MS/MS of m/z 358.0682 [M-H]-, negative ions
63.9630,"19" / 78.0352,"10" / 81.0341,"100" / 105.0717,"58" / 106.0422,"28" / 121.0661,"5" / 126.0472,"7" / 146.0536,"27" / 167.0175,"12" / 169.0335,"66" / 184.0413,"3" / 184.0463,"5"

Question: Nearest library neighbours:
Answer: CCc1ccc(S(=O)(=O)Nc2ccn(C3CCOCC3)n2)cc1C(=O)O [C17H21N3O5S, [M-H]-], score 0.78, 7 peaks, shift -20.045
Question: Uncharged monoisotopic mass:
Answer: 359.0751
Question: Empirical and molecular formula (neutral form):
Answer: C14H15F2N3O4S
Question: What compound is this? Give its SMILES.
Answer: CCc1ccc(S(=O)(=O)Nc2ccn(CC(F)F)n2)cc1C(=O)O
Question: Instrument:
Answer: Bruker timsTOF Pro 2
Question: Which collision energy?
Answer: 60 eV
Question: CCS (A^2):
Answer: 170.0
